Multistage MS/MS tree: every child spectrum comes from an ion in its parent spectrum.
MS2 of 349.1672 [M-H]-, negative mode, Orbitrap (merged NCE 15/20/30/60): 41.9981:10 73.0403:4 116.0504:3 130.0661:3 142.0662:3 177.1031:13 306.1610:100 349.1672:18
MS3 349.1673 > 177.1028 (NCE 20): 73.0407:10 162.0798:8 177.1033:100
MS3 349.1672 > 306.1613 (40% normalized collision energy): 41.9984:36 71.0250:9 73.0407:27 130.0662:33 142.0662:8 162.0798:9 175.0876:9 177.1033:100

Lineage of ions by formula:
C20H21N4O2- -(C10H8N2O)-> C10H13N2O-
C20H21N4O2- -(CHNO)-> C19H20N3O-
{"formula": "C20H22N4O2", "smiles": "CC(NC(=O)C(Cc1c[nH]c2ccccc12)NC(N)=O)c1ccccc1"}
